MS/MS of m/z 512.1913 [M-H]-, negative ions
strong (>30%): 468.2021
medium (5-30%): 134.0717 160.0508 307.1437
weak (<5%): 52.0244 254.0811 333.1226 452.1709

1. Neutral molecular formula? C28H27N5O5
2. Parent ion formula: C28H26N5O5-
3. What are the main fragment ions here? 468.2021 C27H26N5O3-, 307.1437 C19H19N2O2-, 160.0508 C8H6N3O-
4. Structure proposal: C=Cc1cc(C(=O)Nc2ccc(C(=N)N)cc2)c(-c2ccc(C(=O)NCC3CC3)nc2C(=O)O)cc1OC
5. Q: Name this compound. Avoralstat
6. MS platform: Orbitrap ID-X
7. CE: 30% (normalized)
